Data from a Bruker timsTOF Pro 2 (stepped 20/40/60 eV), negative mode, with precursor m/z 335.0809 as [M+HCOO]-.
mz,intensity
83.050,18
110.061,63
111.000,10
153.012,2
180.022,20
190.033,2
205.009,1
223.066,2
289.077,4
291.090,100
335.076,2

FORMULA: C13H14N4O2S
SMILES: O=C(O)C1CCCN(c2nnc(-c3ccccn3)s2)C1
